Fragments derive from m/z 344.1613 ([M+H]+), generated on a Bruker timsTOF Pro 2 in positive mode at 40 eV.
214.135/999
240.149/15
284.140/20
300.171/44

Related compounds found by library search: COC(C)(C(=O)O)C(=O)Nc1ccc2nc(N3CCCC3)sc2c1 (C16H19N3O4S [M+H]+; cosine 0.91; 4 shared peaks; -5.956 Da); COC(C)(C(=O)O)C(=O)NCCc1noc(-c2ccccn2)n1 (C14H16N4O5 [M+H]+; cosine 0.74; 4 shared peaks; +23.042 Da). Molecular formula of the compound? C18H21N3O4. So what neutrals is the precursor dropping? CO2 (carbon dioxide) to 300.171. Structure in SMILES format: COC(C)(C(=O)O)C(=O)Nc1cccc(-c2cn3c(n2)CCCC3)c1. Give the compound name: 2-[(3-{5H,6H,7H,8H-imidazo[1,2-a]pyridin-2-yl}phenyl)carbamoyl]-2-methoxy-2-methylacetic acid.
